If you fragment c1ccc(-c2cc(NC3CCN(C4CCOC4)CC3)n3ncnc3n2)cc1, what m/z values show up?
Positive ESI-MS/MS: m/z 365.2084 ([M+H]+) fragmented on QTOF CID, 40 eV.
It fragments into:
M/Z	83.0736	84.0810	96.0814	111.1047	126.0918	152.1078	154.1232	212.0943
RelativeIntensity	18	6	5	5	10	5	100	10
assignment	C5H9N+	C5H10N+	C6H10N+	C7H13N+	C7H12NO+	C9H14NO+	C9H16NO+	C11H10N5+
CCS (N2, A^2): 197.3
